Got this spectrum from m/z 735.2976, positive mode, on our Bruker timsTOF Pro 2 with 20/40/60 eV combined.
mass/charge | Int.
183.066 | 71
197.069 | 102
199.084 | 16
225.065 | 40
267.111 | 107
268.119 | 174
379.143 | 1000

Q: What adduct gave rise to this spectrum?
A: [2M+Na]+
Q: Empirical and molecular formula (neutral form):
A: C20H21FN2O3
Q: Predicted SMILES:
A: CC(C)(Oc1ccc(F)cc1)C(=O)N1CCCc2c(C(N)=O)cccc21
